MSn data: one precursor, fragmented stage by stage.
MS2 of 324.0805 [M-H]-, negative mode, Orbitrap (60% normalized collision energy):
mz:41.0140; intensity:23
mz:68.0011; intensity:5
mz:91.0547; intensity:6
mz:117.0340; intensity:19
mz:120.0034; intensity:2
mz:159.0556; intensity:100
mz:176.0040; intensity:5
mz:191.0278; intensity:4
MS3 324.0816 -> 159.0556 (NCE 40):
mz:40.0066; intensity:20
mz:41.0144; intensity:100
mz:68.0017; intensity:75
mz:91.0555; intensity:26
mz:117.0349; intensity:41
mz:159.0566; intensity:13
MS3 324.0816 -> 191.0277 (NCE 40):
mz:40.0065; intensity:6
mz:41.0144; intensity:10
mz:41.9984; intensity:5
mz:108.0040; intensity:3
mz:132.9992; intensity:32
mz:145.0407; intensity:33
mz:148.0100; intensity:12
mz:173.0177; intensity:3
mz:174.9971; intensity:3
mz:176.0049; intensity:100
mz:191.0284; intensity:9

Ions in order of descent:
C17H14N3O2S- -(C8H7NO)-> C9H7N2OS-
Elemental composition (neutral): C17H15N3O2S
Structure, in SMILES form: c1ccccc1CC(=O)Nc1nnc(-c2ccccc2SC)o1
